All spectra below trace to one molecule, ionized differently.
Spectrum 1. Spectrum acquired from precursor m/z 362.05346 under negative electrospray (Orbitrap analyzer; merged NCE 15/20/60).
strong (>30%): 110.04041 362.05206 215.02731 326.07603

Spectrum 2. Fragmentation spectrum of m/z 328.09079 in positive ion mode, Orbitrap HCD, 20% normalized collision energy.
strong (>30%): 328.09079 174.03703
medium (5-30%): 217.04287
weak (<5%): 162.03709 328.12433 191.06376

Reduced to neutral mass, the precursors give 327.0841 from 362.05346 as [M+Cl]-, 327.0835 from 328.09079 as [M+H]+.
Formula: C17H14FN3OS
Fragments: from the [M+Cl]- precursor, 326.07603 C17H13FN3OS-
Smiles: O=C(NCc1cccnc1-c1cccs1)Nc1ccccc1F
